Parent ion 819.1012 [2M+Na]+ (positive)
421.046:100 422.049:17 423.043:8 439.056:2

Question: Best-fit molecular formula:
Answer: C17H11ClF4N4O
Question: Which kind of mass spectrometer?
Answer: Bruker timsTOF Pro 2
Question: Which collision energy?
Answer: 20 eV
Question: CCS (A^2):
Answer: 271.1
